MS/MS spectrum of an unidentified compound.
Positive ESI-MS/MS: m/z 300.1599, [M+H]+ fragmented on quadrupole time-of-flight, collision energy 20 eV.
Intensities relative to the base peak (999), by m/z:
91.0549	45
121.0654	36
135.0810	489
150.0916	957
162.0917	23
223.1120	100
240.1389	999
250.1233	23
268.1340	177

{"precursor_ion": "C18H22NO3+", "formula": "C18H21NO3", "rdbe": "9", "groups": "amide, methoxy, benzene ring", "smiles": "COc1ccc(CCNC(=O)C(OC)c2ccccc2)cc1"}
